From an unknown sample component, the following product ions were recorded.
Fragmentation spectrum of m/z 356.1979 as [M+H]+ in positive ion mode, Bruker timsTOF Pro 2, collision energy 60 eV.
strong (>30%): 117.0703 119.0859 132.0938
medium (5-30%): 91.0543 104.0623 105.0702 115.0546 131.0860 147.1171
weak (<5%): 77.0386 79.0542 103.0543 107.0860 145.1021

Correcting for [M+H]+, the parent compound comes out at 356.1979 - 1.0073 = 355.1906 Da.
Of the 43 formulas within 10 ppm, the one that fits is C20H25N3O3 (+2.9 ppm, RDBE 10).
How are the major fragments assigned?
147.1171 C11H15+, loss of C9H11N3O3
132.0938 C10H12+, loss of C10H14N3O3
119.0859 C9H11+, loss of C11H15N3O3
117.0703 C9H9+, loss of C11H17N3O3
91.0543 C7H7+, loss of C13H19N3O3; benzyl/tropylium
Give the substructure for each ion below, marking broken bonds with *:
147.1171 *Cc1ccc(C(C)(C)C)cc1
132.0938 *c1ccc(C(C)(C)C)cc1
91.0543 *Cc1ccc(*)cc1
What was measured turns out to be COC(=O)N1CCc2nn(Cc3ccc(C(C)(C)C)cc3)c(=O)cc2C1, i.e. C20H25N3O3.
